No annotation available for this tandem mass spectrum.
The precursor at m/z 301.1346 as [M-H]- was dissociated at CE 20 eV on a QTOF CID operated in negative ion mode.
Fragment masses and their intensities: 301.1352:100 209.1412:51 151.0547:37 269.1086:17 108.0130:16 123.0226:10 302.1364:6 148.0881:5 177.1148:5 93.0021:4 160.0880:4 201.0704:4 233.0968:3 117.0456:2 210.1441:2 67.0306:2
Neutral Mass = 302.1413
Precursor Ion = C12H21N4O3S-
Formula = C12H22N4O3S
Groups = methoxy; tertiary amine; sulfonamide; pyrrolidine; imidazole
Name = N-{2-[(4R)-2-(1H-imidazol-2-yl)-4-methoxypyrrolidin-1-yl]ethyl}ethane-1-sulfonamide
Smiles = CCS(=O)(=O)NCCN1CC(OC)CC1c1ncc[nH]1
